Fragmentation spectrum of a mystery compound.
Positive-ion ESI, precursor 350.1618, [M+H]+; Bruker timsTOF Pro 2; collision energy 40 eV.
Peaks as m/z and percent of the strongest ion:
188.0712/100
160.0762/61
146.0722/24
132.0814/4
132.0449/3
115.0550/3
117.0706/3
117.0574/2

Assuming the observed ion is [M+H]+, M is 350.1618 - 1.0073 = 349.1545 Da.
Of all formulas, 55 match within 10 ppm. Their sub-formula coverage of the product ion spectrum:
C16H20FN5O3 -1.4 ppm, 100%
C19H19N5O2 +1.9 ppm, 99%
C14H19F4N5O +5.6 ppm, 100%
Rather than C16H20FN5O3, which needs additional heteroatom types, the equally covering C19H19N5O2 is selected (+1.9 ppm, RDBE 13).
Here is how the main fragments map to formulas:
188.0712 C11H10NO2+, loss of C8H10N4
160.0762 C10H10NO+, loss of C9H10N4O
146.0722 C8H8N3+, loss of C11H12N2O2
132.0814 C9H10N+, loss of C10H10N4O2
132.0449 C8H6NO+, loss of C11H14N4O
117.0706 C9H9+, loss of C10H11N5O2
115.0550 C9H7+, loss of C10H13N5O2
Substructures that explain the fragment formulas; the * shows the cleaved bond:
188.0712 *C(=O)c1cccc(N2CCCC2=O)c1
160.0762 *c1cccc(N2CCCC2=O)c1
146.0722 *Cc1nc2cccnc2n1C
132.0449 *CNC(=O)c1cccc(*)c1
We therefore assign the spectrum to Cn1c(CNC(=O)c2cccc(N3CCCC3=O)c2)nc2cccnc21, a compound of formula C19H19N5O2.
